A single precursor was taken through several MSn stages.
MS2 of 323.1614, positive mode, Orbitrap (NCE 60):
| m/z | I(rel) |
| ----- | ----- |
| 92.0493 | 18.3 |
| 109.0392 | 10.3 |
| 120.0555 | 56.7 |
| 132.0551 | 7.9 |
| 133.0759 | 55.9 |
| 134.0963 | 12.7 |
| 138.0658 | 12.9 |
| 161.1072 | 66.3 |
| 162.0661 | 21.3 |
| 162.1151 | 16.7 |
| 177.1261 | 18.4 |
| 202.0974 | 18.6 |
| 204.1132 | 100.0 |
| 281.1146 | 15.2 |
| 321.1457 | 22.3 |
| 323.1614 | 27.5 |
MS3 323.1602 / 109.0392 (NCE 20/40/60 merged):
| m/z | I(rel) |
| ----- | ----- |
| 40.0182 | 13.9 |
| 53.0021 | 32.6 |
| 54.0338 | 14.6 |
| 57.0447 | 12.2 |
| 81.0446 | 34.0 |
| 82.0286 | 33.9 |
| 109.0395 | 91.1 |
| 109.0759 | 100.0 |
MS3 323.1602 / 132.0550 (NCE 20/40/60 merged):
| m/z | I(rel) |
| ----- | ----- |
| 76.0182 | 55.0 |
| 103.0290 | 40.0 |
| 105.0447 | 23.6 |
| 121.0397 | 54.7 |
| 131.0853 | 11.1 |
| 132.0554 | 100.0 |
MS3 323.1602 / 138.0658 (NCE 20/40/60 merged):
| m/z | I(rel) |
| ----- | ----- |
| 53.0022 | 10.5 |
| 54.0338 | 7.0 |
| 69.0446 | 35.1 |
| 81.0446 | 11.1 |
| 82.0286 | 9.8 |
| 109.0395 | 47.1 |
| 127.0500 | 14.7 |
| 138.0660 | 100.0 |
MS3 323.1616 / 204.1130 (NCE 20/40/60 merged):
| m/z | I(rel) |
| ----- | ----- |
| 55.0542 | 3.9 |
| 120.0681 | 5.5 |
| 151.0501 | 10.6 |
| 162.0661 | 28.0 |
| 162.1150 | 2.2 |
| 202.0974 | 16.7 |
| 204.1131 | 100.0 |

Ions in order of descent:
C17H19N6O+, minus C10H13N3O gives C7H6N3+
C17H19N6O+, minus C6H5N3 gives C11H14N3O+
Anyone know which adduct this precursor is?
[M+H]+
What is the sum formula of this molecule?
C17H18N6O
Give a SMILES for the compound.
O=C(NCc1ccnc(N2CCCC2)c1)c1ccc2nccn2n1
